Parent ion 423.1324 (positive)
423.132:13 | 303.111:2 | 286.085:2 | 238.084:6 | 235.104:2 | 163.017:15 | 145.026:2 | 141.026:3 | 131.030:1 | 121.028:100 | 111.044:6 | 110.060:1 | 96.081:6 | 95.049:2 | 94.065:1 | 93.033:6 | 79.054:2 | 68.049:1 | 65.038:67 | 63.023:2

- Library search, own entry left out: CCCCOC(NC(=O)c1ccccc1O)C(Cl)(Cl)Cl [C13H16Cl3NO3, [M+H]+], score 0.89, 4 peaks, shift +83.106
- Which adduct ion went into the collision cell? [M+H]+
- What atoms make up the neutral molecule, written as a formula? C21H18F4N2O3
- Fragment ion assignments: 238.084 C13H11F3N+; 163.017 C7H3F4+; 121.028 C7H5O2+; 96.081 C6H10N+; 65.038 C5H5+
- Does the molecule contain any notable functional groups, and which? amide; lactam; benzene ring; piperidine; aryl fluoride
- Suggested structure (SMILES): O=C1NCC2(CCN(C(=O)C(F)(F)c3cc(F)cc(F)c3)CC2)Oc2ccccc21
- Instrument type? Orbitrap ID-X, MSn scans merged into one pseudo-MS2
- Energy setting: merged NCE 20/40/45/60
